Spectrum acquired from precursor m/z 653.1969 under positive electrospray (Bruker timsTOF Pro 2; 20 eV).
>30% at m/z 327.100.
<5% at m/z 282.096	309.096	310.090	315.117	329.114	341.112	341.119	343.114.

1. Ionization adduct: [2M+H]+
2. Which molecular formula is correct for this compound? C14H18N2O5S
